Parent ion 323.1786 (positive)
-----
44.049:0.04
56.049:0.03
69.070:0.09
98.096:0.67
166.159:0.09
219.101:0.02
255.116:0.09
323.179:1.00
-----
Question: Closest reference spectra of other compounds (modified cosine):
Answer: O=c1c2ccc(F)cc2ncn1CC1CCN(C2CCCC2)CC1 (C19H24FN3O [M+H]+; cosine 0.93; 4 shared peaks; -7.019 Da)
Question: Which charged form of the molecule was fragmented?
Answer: [M+H]+
Question: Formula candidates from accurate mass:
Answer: C17H26N2O2S (-0.5 ppm), C15H28FO4P (+1.2 ppm), C12H27ClN6S (+2.1 ppm), C19H27ClO2 (+4.2 ppm), C10H23FN8OS (+4.2 ppm); 14 CHNOPSFCl formulas within 5 ppm
Question: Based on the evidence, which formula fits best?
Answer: C17H26N2O2S
Question: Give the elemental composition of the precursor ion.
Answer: C17H27N2O2S+
Question: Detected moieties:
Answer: tertiary amine; sulfonamide; benzene ring; piperidine
Question: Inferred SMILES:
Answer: O=S(=O)(NCC1CCN(C2CCCC2)CC1)c1ccccc1
Question: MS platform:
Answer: Orbitrap ID-X
Question: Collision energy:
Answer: NCE 20/45/60 merged
